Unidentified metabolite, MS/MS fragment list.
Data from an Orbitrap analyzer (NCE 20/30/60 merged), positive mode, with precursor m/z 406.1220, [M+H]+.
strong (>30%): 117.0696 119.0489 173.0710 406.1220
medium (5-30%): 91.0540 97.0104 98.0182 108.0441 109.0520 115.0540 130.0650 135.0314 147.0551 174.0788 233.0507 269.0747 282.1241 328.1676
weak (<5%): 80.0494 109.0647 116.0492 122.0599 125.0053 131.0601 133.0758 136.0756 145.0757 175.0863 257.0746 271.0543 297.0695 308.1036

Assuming [M+H]+, what neutral mass results? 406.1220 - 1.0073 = 405.1147 Da.
Taking C22H19N3O3S from the 85 candidates at 5 ppm (0.0 ppm error, RDBE 15).
Major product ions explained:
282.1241 C16H16N3O2+, loss of C6H4OS
233.0507 C12H11NO2S+, loss of C10H9N2O
174.0788 C10H10N2O+, loss of C12H10NO2S
173.0710 C10H9N2O+, loss of C12H11NO2S
147.0551 C8H7N2O+, loss of C14H13NO2S
119.0489 C8H7O+, loss of C14H13N3O2S
109.0520 C6H7NO+, loss of C16H13N2O2S
97.0104 C5H5S+, loss of C17H15N3O3
91.0540 C7H7+, loss of C15H13N3O3S
Substructures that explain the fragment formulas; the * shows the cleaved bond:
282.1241 *Nc1ccc(OCc2nnc(-c3ccccc3C)o2)cc1
233.0507 *Oc1ccc(NC(=O)Cc2cccs2)cc1
174.0788 *Cc1nnc(-c2ccccc2C)o1
173.0710 *Cc1nnc(-c2ccccc2C)o1
Compound: N-(4-{[5-(2-METHYLPHENYL)-1,3,4-OXADIAZOL-2-YL]METHOXY}PHENYL)-2-(THIOPHEN-2-YL)ACETAMIDE. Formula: C22H19N3O3S. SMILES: Cc1ccccc1-c1nnc(COc2ccc(NC(=O)Cc3cccs3)cc2)o1.
Other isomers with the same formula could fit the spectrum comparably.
